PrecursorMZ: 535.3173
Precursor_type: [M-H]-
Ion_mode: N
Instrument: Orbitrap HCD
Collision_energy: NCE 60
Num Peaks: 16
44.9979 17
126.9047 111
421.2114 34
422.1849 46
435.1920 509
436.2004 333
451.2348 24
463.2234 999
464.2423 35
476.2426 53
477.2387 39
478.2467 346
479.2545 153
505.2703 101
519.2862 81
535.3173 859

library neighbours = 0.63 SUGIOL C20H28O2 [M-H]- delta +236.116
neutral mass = 536.3264
formula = C33H40N6O
fragments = 519.2862 C32H35N6O-, 505.2703 C31H33N6O-, 479.2545 C29H31N6O-, 478.2467 C29H30N6O-, 463.2234 C28H27N6O-
rdbe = 17
class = Organoheterocyclic compounds > Benzimidazoles > Phenylbenzimidazoles
smiles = n1c(-c2ccc3nc(-c4cc(C(C)(C)C)c(O)c(C(C)(C)C)c4)[nH]c3c2)[nH]c2cc(N3CCN(C)CC3)ccc12
